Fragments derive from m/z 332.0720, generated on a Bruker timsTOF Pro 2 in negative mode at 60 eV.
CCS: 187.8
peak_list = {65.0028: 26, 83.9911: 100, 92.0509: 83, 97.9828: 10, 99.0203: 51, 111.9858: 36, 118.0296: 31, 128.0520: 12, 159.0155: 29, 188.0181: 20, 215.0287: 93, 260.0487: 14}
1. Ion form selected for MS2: [M-H]-
2. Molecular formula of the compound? C15H15N3O4S
3. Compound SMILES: CSc1ccc(C(=O)Nc2ccc(C(=O)NCC(N)=O)cc2)o1
4. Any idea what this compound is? N-{4-[(carbamoylmethyl)carbamoyl]phenyl}-5-(methylsulfanyl)furan-2-carboxamide
